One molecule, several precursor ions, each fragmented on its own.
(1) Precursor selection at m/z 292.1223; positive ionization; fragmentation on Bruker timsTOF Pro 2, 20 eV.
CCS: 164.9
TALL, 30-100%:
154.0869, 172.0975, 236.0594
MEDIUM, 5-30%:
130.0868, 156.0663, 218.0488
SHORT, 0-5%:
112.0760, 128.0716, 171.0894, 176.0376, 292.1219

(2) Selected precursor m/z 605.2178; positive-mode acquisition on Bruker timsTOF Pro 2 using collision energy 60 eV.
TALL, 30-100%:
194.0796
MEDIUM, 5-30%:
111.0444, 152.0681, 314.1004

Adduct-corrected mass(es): 291.1150 from 292.1223 as [M+H]+; 291.1143 from 605.2178 as [2M+Na]+.
Formula: C12H21NO5S
Fragments: from the [2M+Na]+ precursor, 194.0796 C8H13NNaO3+, 152.0681 C6H11NNaO2+, 111.0444 C6H7O2+
Smiles: CC(C)(C)S(=O)(=O)CC(=O)N1CCC(C(=O)O)CC1
